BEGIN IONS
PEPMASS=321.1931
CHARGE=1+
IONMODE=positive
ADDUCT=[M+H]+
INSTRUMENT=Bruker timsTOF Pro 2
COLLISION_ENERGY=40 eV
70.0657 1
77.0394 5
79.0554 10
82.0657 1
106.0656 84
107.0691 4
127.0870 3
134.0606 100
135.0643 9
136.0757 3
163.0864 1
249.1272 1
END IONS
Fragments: 134.0606 C8H8NO+, 106.0656 C7H8N+, 77.0394 C6H5+
Formula: C16H24N4O3
Groups: amide; tertiary amine; pyridine; morpholine
Smiles: C(=O)(c1ccc(C)nc1C)N1CCOC(CN(C)CC(N)=O)C1
